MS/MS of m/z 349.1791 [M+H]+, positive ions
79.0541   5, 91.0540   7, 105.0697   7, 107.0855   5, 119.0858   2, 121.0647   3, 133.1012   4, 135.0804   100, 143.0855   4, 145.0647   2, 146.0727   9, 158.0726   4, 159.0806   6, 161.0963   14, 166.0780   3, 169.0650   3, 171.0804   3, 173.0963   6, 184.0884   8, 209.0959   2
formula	C23H24O3
fragments	184.0884 C13H12O+, 161.0963 C11H13O+, 146.0727 C10H10O+, 105.0697 C8H9+, 91.0540 C7H7+
groups	ketone; phenol; benzene ring
smiles	Cc1cc(C=C2CCC(=Cc3cc(C)c(O)c(C)c3)C2=O)cc(C)c1O
name	Pentagamavunon-1
instrument	Orbitrap ID-X
collision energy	NCE 60
